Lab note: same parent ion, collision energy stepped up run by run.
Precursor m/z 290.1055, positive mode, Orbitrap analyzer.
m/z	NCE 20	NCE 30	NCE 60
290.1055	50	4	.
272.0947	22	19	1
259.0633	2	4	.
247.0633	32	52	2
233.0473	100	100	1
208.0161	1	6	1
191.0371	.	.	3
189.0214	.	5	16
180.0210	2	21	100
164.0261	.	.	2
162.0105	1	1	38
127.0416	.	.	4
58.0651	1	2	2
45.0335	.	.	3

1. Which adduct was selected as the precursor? [M+H]+
2. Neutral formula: C15H16ClN3O
3. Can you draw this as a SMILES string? c1ccc2c(Cl)cc(C(=O)N3CCN(C)CC3)nc2c1
